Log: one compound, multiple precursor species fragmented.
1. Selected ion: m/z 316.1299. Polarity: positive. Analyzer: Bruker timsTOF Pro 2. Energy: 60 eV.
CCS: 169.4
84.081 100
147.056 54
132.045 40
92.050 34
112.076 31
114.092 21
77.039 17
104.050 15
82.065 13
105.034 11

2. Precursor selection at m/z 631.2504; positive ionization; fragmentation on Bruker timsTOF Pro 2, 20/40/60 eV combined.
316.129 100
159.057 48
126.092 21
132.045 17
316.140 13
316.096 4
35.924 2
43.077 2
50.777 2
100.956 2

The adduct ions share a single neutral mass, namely 315.1226 from 316.1299 as [M+H]+; 315.1216 from 631.2504 as [2M+H]+.
So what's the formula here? C16H17N3O4. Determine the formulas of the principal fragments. from the [2M+H]+ precursor, 316.129 C16H18N3O4+, 159.057 C9H7N2O+, 132.045 C8H6NO+, 126.092 C7H12NO+. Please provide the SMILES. O=C(O)C1CCCCN1C(=O)Cn1ncc(=O)c2ccccc21.
